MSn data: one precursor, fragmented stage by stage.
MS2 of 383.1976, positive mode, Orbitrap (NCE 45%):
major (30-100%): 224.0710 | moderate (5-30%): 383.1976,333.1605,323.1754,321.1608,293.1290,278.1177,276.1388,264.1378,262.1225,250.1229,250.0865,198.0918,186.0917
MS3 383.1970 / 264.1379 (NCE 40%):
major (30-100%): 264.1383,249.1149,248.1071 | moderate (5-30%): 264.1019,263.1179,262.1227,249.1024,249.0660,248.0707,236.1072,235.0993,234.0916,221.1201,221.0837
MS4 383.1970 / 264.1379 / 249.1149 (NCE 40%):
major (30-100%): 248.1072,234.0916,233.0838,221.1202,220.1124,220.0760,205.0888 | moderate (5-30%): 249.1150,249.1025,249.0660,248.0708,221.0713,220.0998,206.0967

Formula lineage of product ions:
C22H27N2O4+, minus C4H9NO3 gives C18H18NO+, minus CH3 gives C17H15NO+
{"adduct": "[M+H]+", "formula": "C22H26N2O4", "name": "Nerbobscurine", "smiles": "CC=C1CN2CCC34C(=Nc5ccc(OC)cc53)C2CC1C4(CO)C(=O)OC"}
